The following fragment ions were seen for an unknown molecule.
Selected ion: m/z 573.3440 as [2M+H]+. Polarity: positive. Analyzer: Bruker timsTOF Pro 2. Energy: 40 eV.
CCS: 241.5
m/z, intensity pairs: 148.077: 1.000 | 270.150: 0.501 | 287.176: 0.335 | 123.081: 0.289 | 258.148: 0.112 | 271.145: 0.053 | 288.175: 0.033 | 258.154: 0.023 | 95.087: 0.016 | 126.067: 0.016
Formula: C17H22N2O2
Name: 1-{4-[(1R,6S,7R)-bicyclo[4.1.0]heptane-7-carbonyl]-3,4-dihydro-2H-1,4-benzoxazin-7-yl}methanamine
Smiles: NCc1ccc2c(c1)OCCN2C(=O)C1C2CCCCC21
